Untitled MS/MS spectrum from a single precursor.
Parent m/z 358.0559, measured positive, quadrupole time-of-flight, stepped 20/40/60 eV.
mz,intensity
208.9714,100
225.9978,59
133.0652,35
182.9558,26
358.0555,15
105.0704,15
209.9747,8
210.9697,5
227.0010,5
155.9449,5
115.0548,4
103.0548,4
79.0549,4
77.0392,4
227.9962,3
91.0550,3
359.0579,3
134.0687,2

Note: [M+H]+ assumed; M = 358.0559 - 1.0073 = 357.0486 Da.
The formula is C17H16BrN3O (+2.7 ppm, RDBE 11).
Main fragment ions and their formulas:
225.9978 C8H9BrN3+, loss of C9H8O
208.9714 C8H6BrN2+, loss of C9H11NO
133.0652 C9H9O+, loss of C8H8BrN3
115.0548 C9H7+, loss of C8H10BrN3O
105.0704 C8H9+, loss of C9H8BrN3O
103.0548 C8H7+, loss of C9H10BrN3O
79.0549 C6H7+, loss of C11H10BrN3O
77.0392 C6H5+, loss of C11H12BrN3O; phenyl
Likely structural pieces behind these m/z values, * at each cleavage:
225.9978 *NCc1cn2ccc(Br)cc2n1
208.9714 *Cc1cn2ccc(Br)cc2n1
133.0652 *C1c2ccccc2CC1O
115.0548 *C1Cc2ccccc2C1*
Here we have 1-[({7-bromoimidazo[1,2-a]pyridin-2-yl}methyl)amino]-2,3-dihydro-1H-inden-2-ol, C17H16BrN3O, whose SMILES is C(NC1c2ccccc2CC1O)c1cn2ccc(Br)cc2n1.
Note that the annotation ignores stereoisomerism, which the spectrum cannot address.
